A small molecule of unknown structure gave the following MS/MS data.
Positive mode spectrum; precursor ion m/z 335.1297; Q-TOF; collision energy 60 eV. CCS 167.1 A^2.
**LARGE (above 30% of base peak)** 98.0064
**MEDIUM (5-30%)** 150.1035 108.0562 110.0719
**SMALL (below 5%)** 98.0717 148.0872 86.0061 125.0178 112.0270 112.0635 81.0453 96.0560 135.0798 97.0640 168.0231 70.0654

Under [M+H]+, neutral M equals 335.1297 - 1.0073 = 334.1224 Da.
Accurate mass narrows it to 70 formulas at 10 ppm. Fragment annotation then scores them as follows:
C11H19FN6O3S +0.3 ppm, 100%
C12H23N4O3PS -1.3 ppm, 100%
C14H18N6O2S +3.7 ppm, 100%
C16H16F2N4O2 -5.1 ppm, 100%
Coverage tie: C14H18N6O2S and C16H16F2N4O2. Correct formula C14H18N6O2S, mass error +3.7 ppm, RDBE 9.
Which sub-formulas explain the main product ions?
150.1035 C8H12N3+, loss of C6H7N3O2S
148.0872 C8H10N3+, loss of C6H9N3O2S
110.0719 C5H8N3+, loss of C9H11N3O2S
108.0562 C5H6N3+, loss of C9H13N3O2S
98.0717 C4H8N3+, loss of C10H11N3O2S
98.0064 C4H4NS+, loss of C10H15N5O2
Identified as Cn1ccc(N2CCCC(NC(=O)NCc3nccs3)C2=O)n1 (molecular formula C14H18N6O2S).
Closely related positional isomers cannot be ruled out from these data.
